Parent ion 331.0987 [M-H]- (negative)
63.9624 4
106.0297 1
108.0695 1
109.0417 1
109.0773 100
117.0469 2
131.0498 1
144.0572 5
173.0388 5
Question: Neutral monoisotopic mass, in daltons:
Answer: 332.1055
Question: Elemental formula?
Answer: C14H16N6O2S
Question: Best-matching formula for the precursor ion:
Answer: C14H15N6O2S-
Question: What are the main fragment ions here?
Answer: 173.0388 C6H9N2O2S-, 144.0572 C8H6N3-, 109.0773 C6H9N2-, 63.9624 O2S-
Question: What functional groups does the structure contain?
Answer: sulfonamide; benzene ring; imidazole
Question: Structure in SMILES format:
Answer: CC(C)n1cnc(S(=O)(=O)Nc2ncn(-c3ccccc3)n2)c1
Question: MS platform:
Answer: Bruker timsTOF Pro 2
Question: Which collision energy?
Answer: 60 eV
Question: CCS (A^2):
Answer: 182.3
